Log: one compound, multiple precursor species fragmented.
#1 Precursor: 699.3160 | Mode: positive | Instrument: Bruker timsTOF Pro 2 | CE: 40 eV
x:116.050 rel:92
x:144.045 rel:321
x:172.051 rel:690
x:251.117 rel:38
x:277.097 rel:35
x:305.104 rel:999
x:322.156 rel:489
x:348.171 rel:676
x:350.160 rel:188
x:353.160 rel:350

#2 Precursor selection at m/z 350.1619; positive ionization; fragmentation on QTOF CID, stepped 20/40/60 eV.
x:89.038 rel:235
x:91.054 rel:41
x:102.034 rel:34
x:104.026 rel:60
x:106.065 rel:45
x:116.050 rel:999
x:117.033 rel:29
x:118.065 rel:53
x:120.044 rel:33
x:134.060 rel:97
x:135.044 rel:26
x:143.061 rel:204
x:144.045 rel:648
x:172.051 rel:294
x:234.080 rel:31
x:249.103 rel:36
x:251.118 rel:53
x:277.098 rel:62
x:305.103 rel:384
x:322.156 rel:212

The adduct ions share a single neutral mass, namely 349.1544 from 699.3160 as [2M+H]+; 349.1546 from 350.1619 as [M+H]+.
Question: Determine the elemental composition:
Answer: C19H19N5O2
Question: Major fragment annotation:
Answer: from the [2M+H]+ precursor, 350.160 C19H20N5O2+, 305.104 C17H13N4O2+, 172.051 C9H6N3O+, 144.045 C9H6NO+, 116.050 C8H6N+
Question: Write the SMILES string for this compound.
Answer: CCNC(=O)c1ccc(NC(=O)c2ccccc2-n2ccnn2)c(C)c1
